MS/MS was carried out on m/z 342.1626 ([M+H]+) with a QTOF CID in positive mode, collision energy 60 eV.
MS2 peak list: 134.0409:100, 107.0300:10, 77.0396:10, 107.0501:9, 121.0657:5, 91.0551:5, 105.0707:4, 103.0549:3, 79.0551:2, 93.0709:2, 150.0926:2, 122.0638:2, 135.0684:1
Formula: C19H20FN3O2
Smiles: CC(=O)NCc1ccc(C2CCCN2Cc2ccc(C#N)cc2F)o1
